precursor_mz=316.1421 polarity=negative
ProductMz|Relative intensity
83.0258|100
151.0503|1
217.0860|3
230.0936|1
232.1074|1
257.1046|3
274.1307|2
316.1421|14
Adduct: [M-H]-
Candidate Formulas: C15H19N5O3 (+1.9 ppm), C15H27NO2S2 (+3.3 ppm), C14H24ClN3O3 (-3.9 ppm), C9H24ClN5O5 (+8.8 ppm), C12H23N5O3S (-8.8 ppm); 31 CHNOPSFCl formulas within 10 ppm
Formula: C15H19N5O3
Groups: amide, tertiary amine, pyridine, piperazine
Smiles: Cc1nc(CN2CCN(C(=O)c3cncc(C)c3O)CC2)no1
Instrument: Bruker timsTOF Pro 2
Collision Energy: 20 eV
Ccs: 180.5
